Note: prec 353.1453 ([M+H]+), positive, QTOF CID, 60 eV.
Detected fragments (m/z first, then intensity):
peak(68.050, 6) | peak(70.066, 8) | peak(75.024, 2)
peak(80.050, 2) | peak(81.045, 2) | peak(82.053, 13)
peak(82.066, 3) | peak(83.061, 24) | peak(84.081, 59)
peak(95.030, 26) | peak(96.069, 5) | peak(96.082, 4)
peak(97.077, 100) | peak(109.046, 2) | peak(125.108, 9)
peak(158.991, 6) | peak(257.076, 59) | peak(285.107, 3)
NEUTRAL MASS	352.1369
PRECURSOR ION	C16H22FN4O2S+
FRAGMENTS	257.076 C11H14FN2O2S+; 125.108 C7H13N2+; 97.077 C5H9N2+; 95.030 C6H4F+; 84.081 C5H10N+; 83.061 C4H7N2+; 82.053 C4H6N2+; 70.066 C4H8N+
FORMULA	C16H21FN4O2S
RDBE	8
GROUPS	tertiary amine; sulfonamide; benzene ring; piperazine; imidazole; aryl fluoride
NAME	1-(4-fluorobenzenesulfonyl)-4-[3-(1H-imidazol-1-yl)propyl]piperazine
SMILES	c1(F)ccc(S(=O)(=O)N2CCN(CCCn3ccnc3)CC2)cc1
